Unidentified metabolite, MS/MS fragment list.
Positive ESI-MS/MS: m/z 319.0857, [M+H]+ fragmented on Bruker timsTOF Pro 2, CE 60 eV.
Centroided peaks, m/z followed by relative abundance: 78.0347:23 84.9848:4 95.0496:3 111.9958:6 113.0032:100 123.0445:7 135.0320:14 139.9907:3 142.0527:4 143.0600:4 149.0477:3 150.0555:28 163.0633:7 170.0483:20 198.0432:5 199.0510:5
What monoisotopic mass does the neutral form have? 318.0771
Which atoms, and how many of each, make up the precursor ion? C16H16ClN2O3+
Major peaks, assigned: 150.0555 C8H8NO2+, 123.0445 C7H7O2+, 78.0347 C5H4N+
Composition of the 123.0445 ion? C7H7O2+
Name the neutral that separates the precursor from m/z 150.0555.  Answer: C8H8ClNO
Give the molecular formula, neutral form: C16H15ClN2O3
Ring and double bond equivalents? 10
Contained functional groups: amide; methoxy; benzene ring; pyridine; aryl chloride
Putative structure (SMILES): COc1ccc2c(c1)N(C(=O)c1ccncc1Cl)CC(C)O2
